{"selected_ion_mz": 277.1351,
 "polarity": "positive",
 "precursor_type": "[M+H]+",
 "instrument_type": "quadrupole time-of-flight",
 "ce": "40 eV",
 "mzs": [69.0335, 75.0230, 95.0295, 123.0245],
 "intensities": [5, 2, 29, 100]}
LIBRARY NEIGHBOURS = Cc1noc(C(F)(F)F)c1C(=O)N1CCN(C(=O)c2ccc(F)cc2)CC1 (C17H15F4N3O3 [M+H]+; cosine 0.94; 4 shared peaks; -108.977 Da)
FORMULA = C15H17FN2O2
PRECURSOR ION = C15H18FN2O2+
FRAGMENTS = 123.0245 C7H4FO+; 95.0295 C6H4F+; 69.0335 C4H5O+
SMILES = O=C(c1ccc(F)cc1)N1CCN(C(=O)C2CC2)CC1
